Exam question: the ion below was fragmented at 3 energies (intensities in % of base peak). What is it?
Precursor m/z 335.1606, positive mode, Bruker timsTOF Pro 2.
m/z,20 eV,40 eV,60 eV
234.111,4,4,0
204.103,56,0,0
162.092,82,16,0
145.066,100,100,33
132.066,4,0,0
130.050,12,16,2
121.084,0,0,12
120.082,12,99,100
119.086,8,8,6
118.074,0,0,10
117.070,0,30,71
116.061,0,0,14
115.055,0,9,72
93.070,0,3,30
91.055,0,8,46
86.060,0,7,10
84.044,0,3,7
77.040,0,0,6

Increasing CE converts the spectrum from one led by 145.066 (C10H9O+) to one led by 120.082 (C8H10N+).
Question: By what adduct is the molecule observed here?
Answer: [M+H]+
Question: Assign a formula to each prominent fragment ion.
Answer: 204.103 C12H14NO2+; 162.092 C10H12NO+; 145.066 C10H9O+; 130.050 C5H8NO3+; 120.082 C8H10N+; 117.070 C9H9+; 115.055 C9H7+; 93.070 C7H9+
Question: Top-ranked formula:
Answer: C17H22N2O5
Question: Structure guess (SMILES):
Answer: C(=O)(O)C1COCCN1C(=O)CC(NC(C)=O)c1ccc(C)cc1
